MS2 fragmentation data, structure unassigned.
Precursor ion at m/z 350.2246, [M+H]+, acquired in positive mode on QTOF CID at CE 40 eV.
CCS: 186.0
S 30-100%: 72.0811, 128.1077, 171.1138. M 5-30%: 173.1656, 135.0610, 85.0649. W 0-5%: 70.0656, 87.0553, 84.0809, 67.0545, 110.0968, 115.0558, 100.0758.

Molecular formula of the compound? C19H28FN3O2
Deduced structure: N(C(=O)N(CCN(C)C)CC1CCCO1)C1CCc2c(F)cccc21
